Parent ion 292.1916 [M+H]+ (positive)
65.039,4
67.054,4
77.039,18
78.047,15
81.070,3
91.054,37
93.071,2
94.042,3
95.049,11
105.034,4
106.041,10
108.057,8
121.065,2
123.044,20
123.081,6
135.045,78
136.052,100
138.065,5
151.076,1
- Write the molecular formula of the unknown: C17H25NO3
- Ion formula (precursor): C17H26NO3+
- Rings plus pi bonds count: 6
- Best-matching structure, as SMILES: COc1cc(C)ccc1OCC(=O)NC1CCCCCC1
- Instrument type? Bruker timsTOF Pro 2
- Which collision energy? 60 eV
- CCS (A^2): 176.0
